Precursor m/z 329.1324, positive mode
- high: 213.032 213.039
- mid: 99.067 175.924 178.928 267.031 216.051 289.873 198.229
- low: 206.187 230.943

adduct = [M+H]+
formula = C18H20N2O2S
smiles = CC(NC(=O)c1ccccc1Sc1ccccc1)C(=O)N(C)C
instrument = Bruker timsTOF Pro 2
collision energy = 20 eV
ccs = 258.1
